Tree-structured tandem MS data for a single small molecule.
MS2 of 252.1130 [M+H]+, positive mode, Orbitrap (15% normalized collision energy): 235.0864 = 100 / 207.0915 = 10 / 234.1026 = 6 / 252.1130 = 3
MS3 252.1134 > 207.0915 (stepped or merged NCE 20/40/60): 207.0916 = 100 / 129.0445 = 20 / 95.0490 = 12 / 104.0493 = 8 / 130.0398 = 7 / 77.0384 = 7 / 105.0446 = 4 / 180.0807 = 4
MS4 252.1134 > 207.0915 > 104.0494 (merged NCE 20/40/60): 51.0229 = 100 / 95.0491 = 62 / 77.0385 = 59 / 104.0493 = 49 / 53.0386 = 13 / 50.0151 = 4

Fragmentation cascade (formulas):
C15H14N3O+ -(CH3NO)-> C14H11N2+ -(C7H5N)-> C7H6N+
What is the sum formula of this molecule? C15H13N3O. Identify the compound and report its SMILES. NC1N=C(c2ccccc2)c2ccccc2NC1=O.
